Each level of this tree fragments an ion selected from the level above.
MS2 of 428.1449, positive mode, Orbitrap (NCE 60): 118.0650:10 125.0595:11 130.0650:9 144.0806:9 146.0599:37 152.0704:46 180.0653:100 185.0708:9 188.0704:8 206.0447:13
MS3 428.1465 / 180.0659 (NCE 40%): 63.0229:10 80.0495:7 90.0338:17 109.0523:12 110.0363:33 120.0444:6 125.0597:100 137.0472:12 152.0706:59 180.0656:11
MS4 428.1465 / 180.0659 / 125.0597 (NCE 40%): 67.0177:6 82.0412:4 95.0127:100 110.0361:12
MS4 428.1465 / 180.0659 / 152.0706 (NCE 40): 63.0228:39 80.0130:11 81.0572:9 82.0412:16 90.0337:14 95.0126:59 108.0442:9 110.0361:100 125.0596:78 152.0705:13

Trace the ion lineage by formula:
C21H22N3O7+, minus C12H12N2O4 gives C9H10NO3+, minus C2HNO gives C7H9O2+
C21H22N3O7+, minus C12H12N2O4 gives C9H10NO3+, minus CO gives C8H10NO2+
ADDUCT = [M+H]+
FORMULA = C21H21N3O7
CLASS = Carboxylic acids and derivatives
SMILES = COc1cc(NC(=O)NC(Cc2c[nH]c3ccccc23)C(=O)O)c(C(=O)O)cc1OC
